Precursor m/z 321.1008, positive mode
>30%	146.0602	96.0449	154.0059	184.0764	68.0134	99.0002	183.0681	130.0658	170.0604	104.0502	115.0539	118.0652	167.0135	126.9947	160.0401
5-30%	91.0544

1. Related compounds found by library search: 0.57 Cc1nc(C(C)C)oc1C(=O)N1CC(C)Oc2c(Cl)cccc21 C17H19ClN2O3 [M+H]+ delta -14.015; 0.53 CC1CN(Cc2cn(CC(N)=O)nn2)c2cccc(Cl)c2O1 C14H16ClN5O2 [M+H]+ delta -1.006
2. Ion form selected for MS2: [M+H]+
3. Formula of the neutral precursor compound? C16H17ClN2O3
4. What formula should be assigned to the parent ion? C16H18ClN2O3+
5. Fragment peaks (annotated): 154.0059 C7H5ClNO+; 146.0602 C9H8NO+; 130.0658 C9H8N+; 118.0652 C8H8N+; 115.0539 C9H7+; 104.0502 C7H6N+; 99.0002 C5H4Cl+; 96.0449 C5H6NO+
6. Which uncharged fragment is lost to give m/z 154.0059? C9H13NO2
7. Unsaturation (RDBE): 9
8. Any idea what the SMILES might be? c1(C(=O)N2CC(C)Oc3c(Cl)cccc32)c(CC)noc1C
9. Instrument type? Bruker timsTOF Pro 2
10. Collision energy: 60 eV
11. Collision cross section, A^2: 171.2
